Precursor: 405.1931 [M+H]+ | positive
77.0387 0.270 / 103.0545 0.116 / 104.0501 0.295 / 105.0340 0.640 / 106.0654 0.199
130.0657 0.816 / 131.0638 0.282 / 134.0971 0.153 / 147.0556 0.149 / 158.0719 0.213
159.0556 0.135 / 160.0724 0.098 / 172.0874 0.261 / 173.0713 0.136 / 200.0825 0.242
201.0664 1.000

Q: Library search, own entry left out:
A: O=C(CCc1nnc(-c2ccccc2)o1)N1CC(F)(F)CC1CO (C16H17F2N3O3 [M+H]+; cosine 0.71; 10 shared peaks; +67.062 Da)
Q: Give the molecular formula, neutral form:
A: C23H24N4O3
Q: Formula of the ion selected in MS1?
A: C23H25N4O3+
Q: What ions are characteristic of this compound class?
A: 77.0387 = phenyl
Q: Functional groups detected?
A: amide; benzene ring
Q: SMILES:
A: O=C(CCc1nnc(-c2ccccc2)o1)NCCC(=O)N1CCCc2ccccc21
Q: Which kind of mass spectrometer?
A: Bruker timsTOF Pro 2
Q: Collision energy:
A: 60 eV
Q: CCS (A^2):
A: 199.8
